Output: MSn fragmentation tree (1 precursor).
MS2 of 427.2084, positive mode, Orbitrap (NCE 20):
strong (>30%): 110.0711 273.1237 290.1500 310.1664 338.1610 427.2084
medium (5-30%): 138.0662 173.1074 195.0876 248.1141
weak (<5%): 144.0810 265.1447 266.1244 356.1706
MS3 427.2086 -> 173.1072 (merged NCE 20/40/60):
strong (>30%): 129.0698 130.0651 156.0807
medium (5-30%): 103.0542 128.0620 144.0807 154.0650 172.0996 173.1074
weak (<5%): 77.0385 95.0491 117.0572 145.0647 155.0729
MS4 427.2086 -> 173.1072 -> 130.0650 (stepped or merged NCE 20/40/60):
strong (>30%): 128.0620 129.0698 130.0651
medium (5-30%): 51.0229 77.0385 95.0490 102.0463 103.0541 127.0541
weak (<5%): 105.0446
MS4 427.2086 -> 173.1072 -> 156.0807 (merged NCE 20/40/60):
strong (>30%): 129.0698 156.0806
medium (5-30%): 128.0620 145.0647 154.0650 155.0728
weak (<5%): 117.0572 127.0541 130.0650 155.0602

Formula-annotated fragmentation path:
C21H27N6O4+ -(C10H14N4O4)-> C11H13N2+ -(C2H5N)-> C9H8N+
C21H27N6O4+ -(C10H14N4O4)-> C11H13N2+ -(H3N)-> C11H10N+
ADDUCT	[M+H]+
FORMULA	C21H26N6O4
SMILES	Cc1[nH]c2ccccc2c1CC(NC(=O)C(N)Cc1cnc[nH]1)C(=O)NC(C)C(=O)O
NAME	His-[D-2-ME-Trp]-Ala
